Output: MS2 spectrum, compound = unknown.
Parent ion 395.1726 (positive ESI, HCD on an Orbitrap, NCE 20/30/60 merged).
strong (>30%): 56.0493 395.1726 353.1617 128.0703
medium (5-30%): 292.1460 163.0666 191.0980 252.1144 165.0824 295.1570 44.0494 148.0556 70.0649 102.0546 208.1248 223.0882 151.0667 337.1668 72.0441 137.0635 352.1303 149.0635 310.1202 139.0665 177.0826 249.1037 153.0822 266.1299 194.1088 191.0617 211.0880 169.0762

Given [M+H]+, one obtains M = 395.1726 - 1.0073 = 394.1653 Da.
My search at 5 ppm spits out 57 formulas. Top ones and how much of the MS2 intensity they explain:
C18H23FN4O5 +0.2 ppm, 100%
C17H29F2N2O2PS -0.6 ppm, 96%
C12H24FN8O4P +2.8 ppm, 97%
Rather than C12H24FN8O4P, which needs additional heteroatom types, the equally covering C18H23FN4O5 is selected (+0.2 ppm, RDBE 9).
So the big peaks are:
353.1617 C16H22FN4O4+, loss of ketene (C2H2O)
295.1570 C14H20FN4O2+, loss of C4H4O3
292.1460 C15H19FN3O2+, loss of C3H5NO3
252.1144 C12H15FN3O2+, loss of C6H9NO3
191.0980 C11H12FN2+, loss of C7H12N2O5
165.0824 C9H10FN2+, loss of C9H14N2O5
163.0666 C9H8FN2+, loss of C9H16N2O5
128.0703 C6H10NO2+, loss of C12H14FN3O3
56.0493 C3H6N+, loss of C15H18FN3O5
So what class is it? Organoheterocyclic compounds > Diazinanes > Piperazines
Compound: Eperezolid. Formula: C18H23FN4O5. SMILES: CC(=O)NCC1CN(c2ccc(N3CCN(C(=O)CO)CC3)c(F)c2)C(=O)O1.
